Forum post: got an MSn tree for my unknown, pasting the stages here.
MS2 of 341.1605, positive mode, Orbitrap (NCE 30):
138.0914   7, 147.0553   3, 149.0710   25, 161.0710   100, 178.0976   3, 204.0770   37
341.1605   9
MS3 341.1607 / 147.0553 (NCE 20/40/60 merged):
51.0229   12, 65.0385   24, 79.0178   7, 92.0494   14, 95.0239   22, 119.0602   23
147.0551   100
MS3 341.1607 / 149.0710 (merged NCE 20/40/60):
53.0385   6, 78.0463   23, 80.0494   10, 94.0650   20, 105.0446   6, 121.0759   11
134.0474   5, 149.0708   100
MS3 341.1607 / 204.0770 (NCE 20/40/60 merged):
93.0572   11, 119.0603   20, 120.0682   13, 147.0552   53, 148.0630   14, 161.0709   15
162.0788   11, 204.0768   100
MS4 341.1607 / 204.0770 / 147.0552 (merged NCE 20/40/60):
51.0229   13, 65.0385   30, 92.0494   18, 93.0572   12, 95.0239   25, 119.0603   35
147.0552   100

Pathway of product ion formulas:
C18H21N4O3+, minus C10H14N2O2 gives C8H7N2O+
C18H21N4O3+, minus C10H12N2O2 gives C8H9N2O+
C18H21N4O3+, minus C8H11NO gives C10H10N3O2+, minus C2H3NO gives C8H7N2O+
Q: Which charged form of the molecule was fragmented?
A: [M+H]+
Q: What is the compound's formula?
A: C18H20N4O3
Q: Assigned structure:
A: CCOc1ccccc1NC(=O)NCc1ccc(-c2ccnn2C)o1
